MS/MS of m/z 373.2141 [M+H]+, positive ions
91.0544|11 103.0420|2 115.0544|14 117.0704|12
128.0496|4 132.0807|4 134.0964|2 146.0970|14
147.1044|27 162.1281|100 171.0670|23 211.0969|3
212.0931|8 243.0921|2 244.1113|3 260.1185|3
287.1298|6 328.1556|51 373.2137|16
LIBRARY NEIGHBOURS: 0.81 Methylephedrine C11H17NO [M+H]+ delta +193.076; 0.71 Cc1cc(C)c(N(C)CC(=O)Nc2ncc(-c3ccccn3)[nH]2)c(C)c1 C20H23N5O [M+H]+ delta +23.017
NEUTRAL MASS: 372.2062
FORMULA: C22H24N6
DIAGNOSTIC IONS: 91.0544 = benzyl/tropylium
SMILES: CC(Nc1cc(-c2ccccc2)nc2ncnn12)C(c1ccccc1)N(C)C
INSTRUMENT: Bruker timsTOF Pro 2
COLLISION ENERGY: 20/40/60 eV combined
CCS: 195.5
